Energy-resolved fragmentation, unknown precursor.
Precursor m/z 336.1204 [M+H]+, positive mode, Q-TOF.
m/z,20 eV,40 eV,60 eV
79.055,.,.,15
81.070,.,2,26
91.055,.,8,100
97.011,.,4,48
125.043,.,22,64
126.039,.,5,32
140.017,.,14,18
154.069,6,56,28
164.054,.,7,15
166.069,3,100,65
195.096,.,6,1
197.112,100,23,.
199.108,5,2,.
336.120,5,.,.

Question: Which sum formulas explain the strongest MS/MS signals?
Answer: 197.112 C10H17N2S+, 166.069 C9H12NS+, 164.054 C9H10NS+, 154.069 C8H12NS+, 140.017 C6H6NOS+, 125.043 C7H9S+, 97.011 C5H5S+, 81.070 C6H9+
Question: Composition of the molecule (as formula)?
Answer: C16H21N3OS2
Question: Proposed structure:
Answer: Cc1nc2c(s1)CCCC2CN(C)C(=O)Nc1cscc1C
